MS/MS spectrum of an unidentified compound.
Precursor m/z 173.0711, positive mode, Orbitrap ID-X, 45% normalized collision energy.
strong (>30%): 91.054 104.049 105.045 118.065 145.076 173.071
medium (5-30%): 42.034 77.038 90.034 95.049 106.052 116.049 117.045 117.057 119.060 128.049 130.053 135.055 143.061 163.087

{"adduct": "[M+H-H2O]+", "formula": "C10H10N2O2", "smiles": "n12ccc(C(=O)O)c1nc(C)cc2C"}
